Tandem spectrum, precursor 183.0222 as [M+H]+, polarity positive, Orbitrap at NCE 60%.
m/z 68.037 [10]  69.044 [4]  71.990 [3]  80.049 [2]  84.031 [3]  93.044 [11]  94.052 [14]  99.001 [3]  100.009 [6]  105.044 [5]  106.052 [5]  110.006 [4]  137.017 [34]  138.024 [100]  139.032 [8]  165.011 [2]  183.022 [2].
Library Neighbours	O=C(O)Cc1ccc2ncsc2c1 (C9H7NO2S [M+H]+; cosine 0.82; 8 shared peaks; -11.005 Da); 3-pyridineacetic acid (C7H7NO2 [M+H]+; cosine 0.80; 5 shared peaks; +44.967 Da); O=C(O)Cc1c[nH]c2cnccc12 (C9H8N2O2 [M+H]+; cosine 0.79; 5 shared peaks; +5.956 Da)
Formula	C7H6N2O2S
Precursor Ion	C7H7N2O2S+
Neutral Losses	CO2 (carbon dioxide) to 139.032; CH2O2 (formic acid (or H2O + CO)) to 137.017
Smiles	O=C(O)Cc1csc2nccn12
